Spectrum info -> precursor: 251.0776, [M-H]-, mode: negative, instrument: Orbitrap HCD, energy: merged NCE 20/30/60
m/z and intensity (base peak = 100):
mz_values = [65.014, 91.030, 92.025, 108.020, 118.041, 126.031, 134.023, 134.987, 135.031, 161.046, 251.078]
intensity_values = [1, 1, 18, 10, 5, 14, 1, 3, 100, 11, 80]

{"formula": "C10H12N4O4", "name": "2'-Deoxyinosine", "smiles": "c12ncn(C3CC(O)C(CO)O3)c1[nH]cnc2=O"}
